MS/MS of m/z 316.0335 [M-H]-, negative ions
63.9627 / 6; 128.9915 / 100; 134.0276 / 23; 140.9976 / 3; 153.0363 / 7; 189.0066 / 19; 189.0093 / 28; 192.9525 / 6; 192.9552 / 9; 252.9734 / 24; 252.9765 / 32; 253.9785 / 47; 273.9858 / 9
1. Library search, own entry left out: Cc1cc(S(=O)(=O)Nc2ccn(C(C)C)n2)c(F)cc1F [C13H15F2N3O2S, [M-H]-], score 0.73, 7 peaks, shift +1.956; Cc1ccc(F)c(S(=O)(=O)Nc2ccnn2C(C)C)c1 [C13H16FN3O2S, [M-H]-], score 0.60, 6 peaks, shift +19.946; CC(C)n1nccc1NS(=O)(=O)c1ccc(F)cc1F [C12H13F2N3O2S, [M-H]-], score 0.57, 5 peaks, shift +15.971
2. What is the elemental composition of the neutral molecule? C12H13ClFN3O2S
3. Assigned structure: c1ccc(Cl)c(F)c1S(=O)(=O)Nc1ccn(C(C)C)n1
4. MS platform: Bruker timsTOF Pro 2
5. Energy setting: 40 eV
6. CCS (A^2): 168.7
